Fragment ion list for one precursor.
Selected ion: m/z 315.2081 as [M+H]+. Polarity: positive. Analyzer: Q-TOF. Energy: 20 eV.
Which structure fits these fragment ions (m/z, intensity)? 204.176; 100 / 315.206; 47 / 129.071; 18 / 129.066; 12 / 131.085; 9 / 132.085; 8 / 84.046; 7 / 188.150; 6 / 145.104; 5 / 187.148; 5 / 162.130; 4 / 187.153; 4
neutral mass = 314.1994
precursor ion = C19H27N2O2+
fragments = 204.176 C14H22N+; 187.148 C14H19+; 131.085 C10H11+; 129.071 C10H9+; 129.066 C5H9N2O2+; 84.046 C4H6NO+
formula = C19H26N2O2
rdbe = 8
groups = amide; lactam; benzene ring
name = N-{cyclopropyl[4-(2-methylpropyl)phenyl]methyl}-5-oxopyrrolidine-2-carboxamide
smiles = CC(C)Cc1ccc(C(NC(=O)C2CCC(=O)N2)C2CC2)cc1
